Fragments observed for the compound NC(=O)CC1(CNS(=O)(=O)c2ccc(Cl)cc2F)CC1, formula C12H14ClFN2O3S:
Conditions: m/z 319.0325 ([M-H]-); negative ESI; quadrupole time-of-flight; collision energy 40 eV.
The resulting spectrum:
- 77.9664 | 94 "NO2S-"
- 108.9859 | 108
- 111.0019 | 233
- 126.0118 | 155
- 128.9917 | 1000 "C6H3ClF-"
- 144.0028 | 34
- 174.9637 | 170
- 187.9581 | 272 "C6H3ClNO2S-"
- 189.9743 | 210
- 192.9531 | 111 "C6H3ClFO2S-"
- 207.9645 | 359 "C6H4ClFNO2S-"
Ion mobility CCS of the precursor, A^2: 168.0
